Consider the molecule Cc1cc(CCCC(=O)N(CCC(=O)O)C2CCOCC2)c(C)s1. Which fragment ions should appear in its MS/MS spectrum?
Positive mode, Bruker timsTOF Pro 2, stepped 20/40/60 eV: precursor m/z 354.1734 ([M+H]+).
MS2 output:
small at m/z 119.0860, 148.0354.
medium at m/z 111.0267, 125.0425, 139.0584, 153.0744, 163.0584, 174.1132, 336.1632, 354.1738.
large at m/z 181.0687.
Ion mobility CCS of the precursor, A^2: 177.6
